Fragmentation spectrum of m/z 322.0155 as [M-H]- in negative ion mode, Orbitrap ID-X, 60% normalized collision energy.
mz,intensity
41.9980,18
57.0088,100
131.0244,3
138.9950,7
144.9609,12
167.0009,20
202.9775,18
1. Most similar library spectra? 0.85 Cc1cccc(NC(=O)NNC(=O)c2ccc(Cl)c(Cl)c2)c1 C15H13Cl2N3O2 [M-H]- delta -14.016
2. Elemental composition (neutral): C14H11Cl2N3O2
3. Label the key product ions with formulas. 202.9775 C7H5Cl2N2O-; 138.9950 C7H4ClO-; 131.0244 C7H3N2O-; 57.0088 CHN2O-; 41.9980 CNO-
4. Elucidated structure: c1cccc(NC(=O)NNC(=O)c2ccc(Cl)cc2Cl)c1
